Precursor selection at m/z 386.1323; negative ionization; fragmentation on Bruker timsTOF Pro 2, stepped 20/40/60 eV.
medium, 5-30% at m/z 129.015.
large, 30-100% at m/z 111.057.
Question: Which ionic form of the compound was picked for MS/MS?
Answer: [M-H]-
Question: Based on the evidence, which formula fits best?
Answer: C20H19F2N3O3
Question: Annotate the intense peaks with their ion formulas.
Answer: 129.015 C6H3F2O-, 111.057 C5H7N2O-
Question: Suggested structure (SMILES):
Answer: CCCc1nc(C(NC(=O)COc2ccc(F)cc2F)c2ccccc2)no1
Question: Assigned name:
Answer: 2-(2,4-difluorophenoxy)-N-[phenyl(5-propyl-1,2,4-oxadiazol-3-yl)methyl]acetamide
